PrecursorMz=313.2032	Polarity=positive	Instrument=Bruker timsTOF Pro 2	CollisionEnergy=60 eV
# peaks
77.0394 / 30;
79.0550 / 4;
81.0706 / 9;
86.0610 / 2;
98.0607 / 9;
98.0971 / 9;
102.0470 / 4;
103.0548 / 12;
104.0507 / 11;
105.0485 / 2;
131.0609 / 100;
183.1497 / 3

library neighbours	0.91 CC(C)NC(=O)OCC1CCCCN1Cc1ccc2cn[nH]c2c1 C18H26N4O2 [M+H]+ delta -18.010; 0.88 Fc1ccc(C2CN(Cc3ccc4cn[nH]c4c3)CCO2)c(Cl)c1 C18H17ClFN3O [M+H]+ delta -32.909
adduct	[M+H]+
candidate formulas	C15H25FN4O2 (-0.7 ppm), C10H26ClFN8 (+2.0 ppm), C16H29N2O2P (-2.4 ppm), C18H24N4O (+2.9 ppm), C18H32S2 (+4.4 ppm); 19 CHNOPSFCl formulas within 10 ppm
formula	C18H24N4O
fragments	131.0609 C8H7N2+, 104.0507 C7H6N+, 98.0971 C6H12N+, 81.0706 C6H9+, 77.0394 C6H5+
rdbe	9
smiles	O=C1CCCN1CC1CCCCN1Cc1ccc2cn[nH]c2c1
